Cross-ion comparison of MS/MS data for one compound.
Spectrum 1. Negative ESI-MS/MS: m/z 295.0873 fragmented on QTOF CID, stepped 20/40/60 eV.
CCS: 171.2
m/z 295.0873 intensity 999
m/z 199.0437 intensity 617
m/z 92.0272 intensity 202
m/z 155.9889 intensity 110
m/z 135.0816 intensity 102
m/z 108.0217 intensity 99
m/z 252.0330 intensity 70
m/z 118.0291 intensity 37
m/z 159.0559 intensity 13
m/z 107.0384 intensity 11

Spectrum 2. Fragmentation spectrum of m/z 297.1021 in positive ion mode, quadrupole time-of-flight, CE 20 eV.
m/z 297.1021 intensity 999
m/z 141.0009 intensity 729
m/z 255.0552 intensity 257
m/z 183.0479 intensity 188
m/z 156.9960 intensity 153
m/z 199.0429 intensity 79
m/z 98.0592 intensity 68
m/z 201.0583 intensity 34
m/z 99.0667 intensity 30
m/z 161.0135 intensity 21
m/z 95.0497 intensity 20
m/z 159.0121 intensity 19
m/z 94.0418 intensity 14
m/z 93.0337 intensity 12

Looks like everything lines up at 296.0946 from 295.0873 as [M-H]-, 296.0948 from 297.1021 as [M+H]+ neutral.
Elemental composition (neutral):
C12H16N4O3S
Main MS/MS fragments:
from the [M-H]- precursor, 252.0330 C9H8N4O3S-; 199.0437 C9H11O3S-; 135.0816 C9H11O-
Propose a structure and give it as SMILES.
Cc1nn[nH]c1NS(=O)(=O)c1ccc(OC(C)C)cc1
